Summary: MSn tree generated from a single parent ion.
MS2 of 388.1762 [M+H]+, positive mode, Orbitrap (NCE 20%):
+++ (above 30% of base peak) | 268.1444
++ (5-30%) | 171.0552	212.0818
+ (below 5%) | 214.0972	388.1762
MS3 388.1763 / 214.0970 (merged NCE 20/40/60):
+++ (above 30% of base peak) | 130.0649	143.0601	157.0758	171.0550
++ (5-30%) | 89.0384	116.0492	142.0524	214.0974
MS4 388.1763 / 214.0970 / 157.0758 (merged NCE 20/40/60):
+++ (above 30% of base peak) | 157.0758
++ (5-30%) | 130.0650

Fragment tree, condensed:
C22H22N5O2+, minus C10H10N2O gives C12H12N3O+, minus C2H3NO gives C10H9N2+
Formula: C22H21N5O2
Smiles: N#Cc1ccnc(OCC2CCCN(C(=O)c3cccc(-n4cccn4)c3)C2)c1
